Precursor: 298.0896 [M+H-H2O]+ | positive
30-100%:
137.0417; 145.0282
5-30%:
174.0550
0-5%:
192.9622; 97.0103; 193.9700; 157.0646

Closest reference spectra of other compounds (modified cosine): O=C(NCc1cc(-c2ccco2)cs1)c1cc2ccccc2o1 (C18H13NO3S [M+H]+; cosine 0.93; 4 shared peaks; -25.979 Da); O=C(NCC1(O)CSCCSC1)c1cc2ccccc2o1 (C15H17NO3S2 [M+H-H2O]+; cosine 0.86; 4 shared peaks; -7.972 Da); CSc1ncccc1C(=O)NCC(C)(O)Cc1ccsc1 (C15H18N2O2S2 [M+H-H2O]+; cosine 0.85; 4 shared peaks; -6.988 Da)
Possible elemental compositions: C17H17NO3S (-0.1 ppm), C12H24Cl2NO2P (+2.3 ppm), C12H12F3N5O2 (-4.5 ppm); 25 CHNOPSFCl formulas within 5 ppm
Which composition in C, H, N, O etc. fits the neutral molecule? C17H17NO3S
Peak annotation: 174.0550 C10H8NO2+; 145.0282 C9H5O2+; 137.0417 C8H9S+; 97.0103 C5H5S+
Precursor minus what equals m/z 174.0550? C7H8S
Note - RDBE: 10
Candidate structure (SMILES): O=C(NCC(C)(O)Cc1ccsc1)c1cc2ccccc2o1
MS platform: Orbitrap ID-X
Collision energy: NCE 30
